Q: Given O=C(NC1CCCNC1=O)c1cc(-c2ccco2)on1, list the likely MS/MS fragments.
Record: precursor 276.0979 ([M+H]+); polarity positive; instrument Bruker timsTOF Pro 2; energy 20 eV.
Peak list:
- over 30%: 113.0715,141.0667,230.0930,258.0883,276.0988
- 5 to 30%: 70.0660,98.0607,161.0355
- up to 5%: 162.0195
CCS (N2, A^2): 161.9
